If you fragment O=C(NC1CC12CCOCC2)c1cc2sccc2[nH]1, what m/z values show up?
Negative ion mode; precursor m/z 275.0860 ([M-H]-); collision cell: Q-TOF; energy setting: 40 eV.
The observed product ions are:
- minor: 90.035 [C6H4N-]
- moderate: 147.003 [C7H3N2S-]	165.013 [C7H5N2OS-]	176.005 [C8H4N2OS-]	275.087 [C14H15N2O2S-]
- major: 121.000 [C6H3NS-]	122.007 [C6H4NS-]	148.994 [C7H3NOS-]
